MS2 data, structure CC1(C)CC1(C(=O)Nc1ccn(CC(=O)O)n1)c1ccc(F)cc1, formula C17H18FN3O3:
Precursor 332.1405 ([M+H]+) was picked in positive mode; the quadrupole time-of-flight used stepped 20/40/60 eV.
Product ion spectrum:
<peaks>
96.056: 18 = C4H6N3+
109.045: 43 = C7H6F+
135.061: 27
163.092: 45 = C11H12F+
202.078: 19 = C11H9FN3+
248.083: 17 = C12H11FN3O2+
276.078: 17 = C13H11FN3O3+
332.141: 100 = C17H19FN3O3+
</peaks>
CCS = 180.7
